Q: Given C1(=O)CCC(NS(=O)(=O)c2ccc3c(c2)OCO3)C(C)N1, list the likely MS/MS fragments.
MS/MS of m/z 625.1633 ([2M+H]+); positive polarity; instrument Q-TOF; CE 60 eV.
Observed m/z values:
{"mz": [111.093,112.077,121.029,137.024,171.093,184.991,313.085], "intensity": [8.5,10.9,71.6,25.4,2.1,100.0,9.6], "annotation": ["C6H11N2+","C6H10NO+","C7H5O2+","","","C7H5O4S+","C13H17N2O5S+"]}
CCS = 234.4
